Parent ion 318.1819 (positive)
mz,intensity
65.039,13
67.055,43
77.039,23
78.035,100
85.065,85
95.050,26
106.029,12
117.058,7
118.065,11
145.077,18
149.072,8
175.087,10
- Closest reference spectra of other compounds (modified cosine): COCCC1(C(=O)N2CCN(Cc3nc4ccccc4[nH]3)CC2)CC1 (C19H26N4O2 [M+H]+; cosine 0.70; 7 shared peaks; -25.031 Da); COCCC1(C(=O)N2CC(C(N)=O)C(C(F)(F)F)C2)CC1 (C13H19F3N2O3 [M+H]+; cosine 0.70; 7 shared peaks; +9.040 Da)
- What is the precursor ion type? [M+H]+
- Mass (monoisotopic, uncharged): 317.1739
- What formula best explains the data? C17H23N3O3
- Main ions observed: 85.065 C5H9O+; 78.035 C5H4N+; 67.055 C5H7+
- Proposed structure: COCCC1(C(=O)N2CCN(C(=O)c3ccccn3)CC2)CC1
- What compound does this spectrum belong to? 1-[1-(2-methoxyethyl)cyclopropanecarbonyl]-4-(pyridine-2-carbonyl)piperazine
- Instrument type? Bruker timsTOF Pro 2
- Energy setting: 60 eV
- Collision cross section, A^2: 169.4
